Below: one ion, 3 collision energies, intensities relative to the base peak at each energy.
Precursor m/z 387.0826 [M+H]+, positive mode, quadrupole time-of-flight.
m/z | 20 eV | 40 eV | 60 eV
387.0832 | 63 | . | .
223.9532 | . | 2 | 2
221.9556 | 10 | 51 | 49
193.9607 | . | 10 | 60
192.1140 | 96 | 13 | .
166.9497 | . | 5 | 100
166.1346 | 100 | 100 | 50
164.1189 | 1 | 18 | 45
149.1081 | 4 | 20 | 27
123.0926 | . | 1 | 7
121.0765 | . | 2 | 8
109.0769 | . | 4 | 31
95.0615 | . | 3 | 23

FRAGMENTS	221.9556 C9H5BrNO+; 193.9607 C8H5BrN+; 192.1140 C10H14N3O+; 166.1346 C9H16N3+; 164.1189 C9H14N3+; 149.1081 C9H13N2+; 109.0769 C6H9N2+; 95.0615 C5H7N2+
FORMULA	C18H19BrN4O
SMILES	Cc1cc(C2CCN(C(=O)c3cc4ccc(Br)cc4[nH]3)CC2)[nH]n1
